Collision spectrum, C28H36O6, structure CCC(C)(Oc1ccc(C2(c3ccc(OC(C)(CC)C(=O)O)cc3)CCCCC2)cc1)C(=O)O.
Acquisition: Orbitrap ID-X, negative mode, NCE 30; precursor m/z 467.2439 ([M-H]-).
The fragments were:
99.0450:100
267.1383:79
367.1906:25
